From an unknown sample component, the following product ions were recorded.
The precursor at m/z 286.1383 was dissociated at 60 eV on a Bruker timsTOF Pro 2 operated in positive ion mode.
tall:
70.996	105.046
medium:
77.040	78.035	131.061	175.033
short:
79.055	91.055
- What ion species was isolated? [M+H]+
- MolecularFormula: C16H19N3S
- Inferred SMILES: c1ccc(-c2nc(CNC3CC4(CCC4)C3)cs2)nc1
- Annotated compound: N-{[2-(pyridin-2-yl)-1,3-thiazol-4-yl]methyl}spiro[3.3]heptan-2-amine
